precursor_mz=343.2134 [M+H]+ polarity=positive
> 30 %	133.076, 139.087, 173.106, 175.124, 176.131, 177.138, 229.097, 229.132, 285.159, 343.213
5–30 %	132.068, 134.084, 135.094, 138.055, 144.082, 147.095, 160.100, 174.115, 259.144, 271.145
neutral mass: 342.2056
formula: C19H26N4O2
smiles: CC1CN(C)c2ccccc2N(C(=O)C2CC(=O)N(C3CNC3)C2)C1
instrument: Bruker timsTOF Pro 2
collision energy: 40 eV
ccs: 263.3
